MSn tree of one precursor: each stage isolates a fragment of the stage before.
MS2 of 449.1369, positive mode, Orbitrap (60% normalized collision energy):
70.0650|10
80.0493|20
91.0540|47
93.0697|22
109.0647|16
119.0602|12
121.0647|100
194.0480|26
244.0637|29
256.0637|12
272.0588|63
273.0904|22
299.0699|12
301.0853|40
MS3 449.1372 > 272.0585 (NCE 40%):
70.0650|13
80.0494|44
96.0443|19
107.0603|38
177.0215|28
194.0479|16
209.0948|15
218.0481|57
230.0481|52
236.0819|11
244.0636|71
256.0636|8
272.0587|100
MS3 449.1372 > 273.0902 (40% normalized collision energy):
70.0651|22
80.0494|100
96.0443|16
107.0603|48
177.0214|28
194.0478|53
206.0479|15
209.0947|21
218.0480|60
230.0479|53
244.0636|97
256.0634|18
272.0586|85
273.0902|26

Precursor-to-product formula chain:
C24H22ClN4O3+ -(C10H11NO2)-> C14H11ClN3O+
C24H22ClN4O3+ -(C10H8O3)-> C14H14ClN4+
Q: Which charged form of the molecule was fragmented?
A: [M+H]+
Q: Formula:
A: C24H21ClN4O3
Q: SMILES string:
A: COc1ccccc1CC(=O)N1CCc2c(nc3cc(-c4ccccc4Cl)[nH]n3c2=O)C1
